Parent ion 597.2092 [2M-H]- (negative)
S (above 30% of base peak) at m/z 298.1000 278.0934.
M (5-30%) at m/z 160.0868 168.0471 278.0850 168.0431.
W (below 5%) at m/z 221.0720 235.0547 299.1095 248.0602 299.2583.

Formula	C16H14FN3O2
Smiles	CN(Cc1nc2ccccc2[nH]1)C(=O)c1ccc(O)cc1F
Instrument	Bruker timsTOF Pro 2
Collision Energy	20/40/60 eV combined
Ccs	268.3
